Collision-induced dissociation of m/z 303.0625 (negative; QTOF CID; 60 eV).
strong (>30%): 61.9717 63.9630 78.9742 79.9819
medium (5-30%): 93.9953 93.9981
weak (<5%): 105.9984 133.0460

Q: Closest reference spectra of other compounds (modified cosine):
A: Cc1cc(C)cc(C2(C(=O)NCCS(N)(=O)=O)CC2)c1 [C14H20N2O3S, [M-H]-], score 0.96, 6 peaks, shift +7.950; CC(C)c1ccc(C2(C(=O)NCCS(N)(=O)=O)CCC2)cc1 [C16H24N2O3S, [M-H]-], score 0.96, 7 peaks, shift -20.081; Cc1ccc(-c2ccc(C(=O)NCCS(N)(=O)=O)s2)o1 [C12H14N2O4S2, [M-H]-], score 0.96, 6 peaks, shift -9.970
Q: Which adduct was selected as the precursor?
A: [M-H]-
Q: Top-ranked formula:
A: C12H14F2N2O3S
Q: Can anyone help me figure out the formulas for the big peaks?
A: 93.9981 CH4NO2S-; 79.9819 H2NO2S-; 78.9742 HNO2S-; 63.9630 O2S-; 61.9717 NOS-
Q: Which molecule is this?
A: 2-(2,5-difluorophenyl)-N-(2-sulfamoylethyl)cyclopropane-1-carboxamide
Q: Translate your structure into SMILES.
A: NS(=O)(=O)CCNC(=O)C1CC1c1cc(F)ccc1F
